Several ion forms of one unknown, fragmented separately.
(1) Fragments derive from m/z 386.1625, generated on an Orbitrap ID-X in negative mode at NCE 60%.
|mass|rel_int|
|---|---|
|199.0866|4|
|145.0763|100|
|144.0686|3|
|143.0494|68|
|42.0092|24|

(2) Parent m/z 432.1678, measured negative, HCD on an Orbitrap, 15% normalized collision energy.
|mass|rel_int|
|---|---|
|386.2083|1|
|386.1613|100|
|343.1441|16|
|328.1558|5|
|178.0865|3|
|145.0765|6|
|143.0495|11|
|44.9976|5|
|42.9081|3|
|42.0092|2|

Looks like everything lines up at 387.1698 from 386.1625 as [M-H]-; 387.1696 from 432.1678 as [M+HCOO]- neutral.
1. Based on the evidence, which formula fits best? C22H21N5O2
2. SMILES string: Cc1ccc(-n2nnnc2CNC(=O)COc2ccc3ccccc3c2)cc1C
